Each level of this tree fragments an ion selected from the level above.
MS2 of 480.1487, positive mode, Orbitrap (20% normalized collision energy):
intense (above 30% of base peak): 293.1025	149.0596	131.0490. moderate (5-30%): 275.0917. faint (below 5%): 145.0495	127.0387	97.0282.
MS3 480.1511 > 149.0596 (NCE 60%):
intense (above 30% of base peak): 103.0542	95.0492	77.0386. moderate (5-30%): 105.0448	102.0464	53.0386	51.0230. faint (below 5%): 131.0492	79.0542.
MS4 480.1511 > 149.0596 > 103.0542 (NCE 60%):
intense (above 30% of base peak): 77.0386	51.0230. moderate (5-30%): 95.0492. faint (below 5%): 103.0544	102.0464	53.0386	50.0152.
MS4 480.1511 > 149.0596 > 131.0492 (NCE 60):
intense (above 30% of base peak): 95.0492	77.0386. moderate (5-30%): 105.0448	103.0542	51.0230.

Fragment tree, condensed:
C22H26NO11+ -(C13H17NO9)-> C9H9O2+ -(CH2O2)-> C8H7+
C22H26NO11+ -(C13H17NO9)-> C9H9O2+ -(H2O)-> C9H7O+
- What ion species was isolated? [M+NH4]+
- Which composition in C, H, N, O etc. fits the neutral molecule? C22H22O11
- Give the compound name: 1-O-Galloyl-6-O-cinnamoylglucose
- Structure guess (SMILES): O=C(C=Cc1ccccc1)OCC1OC(OC(=O)c2cc(O)c(O)c(O)c2)C(O)C(O)C1O
